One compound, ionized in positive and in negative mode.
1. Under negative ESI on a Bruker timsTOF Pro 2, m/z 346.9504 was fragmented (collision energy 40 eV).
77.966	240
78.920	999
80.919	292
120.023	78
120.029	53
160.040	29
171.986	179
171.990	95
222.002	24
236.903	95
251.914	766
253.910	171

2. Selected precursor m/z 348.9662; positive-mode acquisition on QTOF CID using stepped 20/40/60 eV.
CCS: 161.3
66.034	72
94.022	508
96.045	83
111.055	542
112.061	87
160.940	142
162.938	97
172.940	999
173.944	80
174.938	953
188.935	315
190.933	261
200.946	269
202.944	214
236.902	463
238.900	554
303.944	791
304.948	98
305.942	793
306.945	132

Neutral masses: 347.9577 from 346.9504 as [M-H]-; 347.9589 from 348.9662 as [M+H]+.
FORMULA: C11H10BrFN2O3S
FRAGMENTS: from the [M+H]+ precursor, 303.944 C10H8BrFNO2S+; 236.902 C6H3BrFO2S+; 172.940 C6H3BrF+; 111.055 C5H7N2O+; 94.022 C6H3F+
SMILES: C#CCC(NS(=O)(=O)c1ccc(F)cc1Br)C(N)=O
